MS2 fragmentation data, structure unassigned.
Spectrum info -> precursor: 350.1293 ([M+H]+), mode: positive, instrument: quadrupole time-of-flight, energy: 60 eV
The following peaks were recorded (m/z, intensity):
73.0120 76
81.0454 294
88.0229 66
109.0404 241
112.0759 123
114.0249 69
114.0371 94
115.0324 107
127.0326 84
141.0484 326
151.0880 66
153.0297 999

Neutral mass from [M+H]+: 350.1293 - 1.0073 = 349.1220 Da.
Tolerance 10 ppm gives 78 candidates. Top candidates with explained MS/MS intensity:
C12H20FN5O4S +0.1 ppm, 100%
C10H14F3N9O2 -0.7 ppm, 94%
C13H24N3O4PS -1.4 ppm, 100%
C14H24ClN3O3S -1.9 ppm, 100%
C15H19N5O3S +3.3 ppm, 100%
Equal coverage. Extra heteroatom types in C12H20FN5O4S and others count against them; C15H19N5O3S stands (+3.3 ppm, RDBE 9).
Fragment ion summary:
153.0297 C6H5N2O3+, loss of C9H15N3S
141.0484 C6H9N2S+, loss of C9H11N3O3
112.0759 C6H10NO+, loss of C9H10N4O2S
109.0404 C5H5N2O+, loss of C10H15N3O2S
81.0454 C4H5N2+, loss of C11H15N3O3S
All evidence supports C15H19N5O3S with the connectivity c1(C)csc(N2CCN(C(=O)c3cc(C(=O)O)nn3C)CC2C)n1.
